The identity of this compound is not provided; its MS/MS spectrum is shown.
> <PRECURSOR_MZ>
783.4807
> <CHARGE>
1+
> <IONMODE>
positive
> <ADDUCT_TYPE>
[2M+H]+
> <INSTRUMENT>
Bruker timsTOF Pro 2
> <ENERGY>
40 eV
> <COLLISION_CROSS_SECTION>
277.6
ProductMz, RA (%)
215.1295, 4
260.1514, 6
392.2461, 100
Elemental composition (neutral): C23H29N5O. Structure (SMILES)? CCCC(NC(=O)CN1CCC(c2nnc3ccccn23)CC1)c1ccccc1.
